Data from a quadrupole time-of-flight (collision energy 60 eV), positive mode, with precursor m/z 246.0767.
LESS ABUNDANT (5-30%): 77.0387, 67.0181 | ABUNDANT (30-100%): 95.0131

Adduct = [M+H]+
Neutral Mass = 245.0688
Candidate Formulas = C8H14F3NO2S (-1.3 ppm), C13H11NO4 (+2.5 ppm), C11H13F2NOS (+3.4 ppm), C7H12N5O3P (+6.7 ppm), C11H8FN5O (-7.6 ppm); 16 CHNOPSFCl formulas within 10 ppm
Formula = C13H11NO4
Fragments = 95.0131 C5H3O2+, 77.0387 C6H5+, 67.0181 C4H3O+
Groups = carboxylic acid; amide; benzene ring; furan
Smiles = Cc1cc(NC(=O)c2ccoc2)ccc1C(=O)O
